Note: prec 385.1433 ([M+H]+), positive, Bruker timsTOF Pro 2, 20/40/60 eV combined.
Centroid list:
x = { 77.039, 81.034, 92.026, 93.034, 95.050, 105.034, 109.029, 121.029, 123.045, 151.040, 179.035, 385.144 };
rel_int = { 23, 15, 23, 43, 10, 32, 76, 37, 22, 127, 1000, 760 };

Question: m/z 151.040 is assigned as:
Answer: C8H7O3+
Question: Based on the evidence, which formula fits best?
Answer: C17H24N2O6S
Question: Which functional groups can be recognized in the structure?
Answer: carboxylic acid; amide; sulfonamide; benzene ring; piperidine
Question: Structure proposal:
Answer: CN(CC1CCCN(C(=O)c2cccc(OCC(=O)O)c2)C1)S(C)(=O)=O
